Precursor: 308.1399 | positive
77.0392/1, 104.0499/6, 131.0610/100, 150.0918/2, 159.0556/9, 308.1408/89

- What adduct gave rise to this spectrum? [M+H]+
- Possible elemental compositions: C11H17N9S (-0.5 ppm), C18H17N3O2 (+1.8 ppm), C15H21ClF3N (+3.8 ppm); 31 CHNOPSFCl formulas within 10 ppm
- Molecular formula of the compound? C18H17N3O2
- What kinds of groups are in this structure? amide; benzene ring; pyridine
- Annotated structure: C1C(C)Oc2ccccc2N1C(=O)Cc1c[nH]c2ncccc12
- Compound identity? 1-(2-methyl-3,4-dihydro-2H-1,4-benzoxazin-4-yl)-2-{1H-pyrrolo[2,3-b]pyridin-3-yl}ethan-1-one
- Instrument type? Bruker timsTOF Pro 2
- Collision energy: stepped 20/40/60 eV
- CCS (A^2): 176.2
